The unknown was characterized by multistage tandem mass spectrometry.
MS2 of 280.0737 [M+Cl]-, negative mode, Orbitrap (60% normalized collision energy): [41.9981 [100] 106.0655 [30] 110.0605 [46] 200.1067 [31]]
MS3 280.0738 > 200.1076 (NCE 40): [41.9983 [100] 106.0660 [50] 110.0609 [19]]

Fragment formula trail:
C14H15ClNO3- -(CHClO2)-> C13H14NO-
Question: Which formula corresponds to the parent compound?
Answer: C14H15NO3
Question: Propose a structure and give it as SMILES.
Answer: C1=CCC(C(=O)Nc2ccc(C)c(C(=O)O)c2)C1
